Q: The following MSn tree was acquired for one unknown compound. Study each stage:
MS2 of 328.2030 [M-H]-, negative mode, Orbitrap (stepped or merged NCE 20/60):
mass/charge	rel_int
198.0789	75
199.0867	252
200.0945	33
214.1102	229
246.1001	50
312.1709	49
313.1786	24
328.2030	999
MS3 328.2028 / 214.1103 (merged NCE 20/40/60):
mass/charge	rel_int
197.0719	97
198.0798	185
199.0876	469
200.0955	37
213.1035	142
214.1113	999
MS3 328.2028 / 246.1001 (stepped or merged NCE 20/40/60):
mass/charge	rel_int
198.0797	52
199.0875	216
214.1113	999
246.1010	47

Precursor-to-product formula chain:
C19H26N3O2-, minus C6H12NO gives C13H14N2O-
- Assigned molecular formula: C19H27N3O2
- Canonical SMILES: Cc1[nH]c2ccc(N(C)C)cc2c(=O)c1CN1CC(C)OC(C)C1
